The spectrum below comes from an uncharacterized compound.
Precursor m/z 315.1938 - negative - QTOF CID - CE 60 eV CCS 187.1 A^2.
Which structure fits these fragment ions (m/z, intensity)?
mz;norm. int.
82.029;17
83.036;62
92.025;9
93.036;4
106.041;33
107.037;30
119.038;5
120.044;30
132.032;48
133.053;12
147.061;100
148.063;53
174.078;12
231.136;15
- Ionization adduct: [M-H]-
- Monoisotopic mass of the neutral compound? 316.2012
- What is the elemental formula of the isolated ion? C16H23N6O-
- Major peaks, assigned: 231.136 C11H15N6-, 174.078 C8H8N5-, 148.063 C6H6N5-, 133.053 C6H5N4-, 132.032 C5H2N5-, 120.044 C7H6NO-, 119.038 C5H3N4-, 82.029 C4H4NO-
- m/z 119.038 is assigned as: C5H3N4-
- Loss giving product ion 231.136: C5H8O
- Best-fit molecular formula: C16H24N6O
- In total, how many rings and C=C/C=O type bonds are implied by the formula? 8
- What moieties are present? amide, piperidine, pyrimidine
- Which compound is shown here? 3-methyl-1-[4-({5-methyl-[1,2,4]triazolo[1,5-a]pyrimidin-7-yl}amino)piperidin-1-yl]butan-1-one
- Translate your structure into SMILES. Cc1cc(NC2CCN(C(=O)CC(C)C)CC2)n2ncnc2n1
